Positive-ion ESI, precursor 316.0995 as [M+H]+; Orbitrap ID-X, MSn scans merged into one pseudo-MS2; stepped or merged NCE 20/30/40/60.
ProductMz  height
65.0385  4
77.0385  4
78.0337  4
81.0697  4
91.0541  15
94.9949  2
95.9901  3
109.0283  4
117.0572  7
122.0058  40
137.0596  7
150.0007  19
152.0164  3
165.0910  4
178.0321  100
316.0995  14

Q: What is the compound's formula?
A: C17H17NO3S
Q: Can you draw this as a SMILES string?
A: CCOc1ccc(OCCSc2nc3ccccc3o2)cc1
